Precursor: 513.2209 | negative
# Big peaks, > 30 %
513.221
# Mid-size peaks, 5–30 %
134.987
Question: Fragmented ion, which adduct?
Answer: [M+Cl]-
Question: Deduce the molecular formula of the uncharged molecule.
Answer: C27H36F2O5
Question: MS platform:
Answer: Orbitrap ID-X
Question: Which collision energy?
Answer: NCE 20/30/60 merged
